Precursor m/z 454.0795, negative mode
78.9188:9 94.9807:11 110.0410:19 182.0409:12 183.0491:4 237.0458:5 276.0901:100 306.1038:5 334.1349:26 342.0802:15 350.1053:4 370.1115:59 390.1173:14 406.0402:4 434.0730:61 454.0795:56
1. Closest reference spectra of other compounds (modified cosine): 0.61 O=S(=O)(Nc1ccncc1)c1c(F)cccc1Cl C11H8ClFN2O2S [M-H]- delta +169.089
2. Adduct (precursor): [M-H]-
3. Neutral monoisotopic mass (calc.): 455.0882
4. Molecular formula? C20H20ClF2N3O3S
5. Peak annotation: 434.0730 C20H18ClFN3O3S-; 406.0402 C18H14ClFN3O3S-; 110.0410 C6H5FN-
6. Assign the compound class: Benzenoids > Benzene and substituted derivatives > Sulfanilides
7. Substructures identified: amide, tertiary amine, aniline nitrogen, sulfonamide, benzene ring, piperazine, pyrrolidine
8. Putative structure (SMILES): c1ccc(NS(=O)(=O)c2cc(C(=O)N3CCN4CCCC4C3)c(Cl)cc2F)c(F)c1
9. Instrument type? Orbitrap ID-X
10. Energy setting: NCE 45
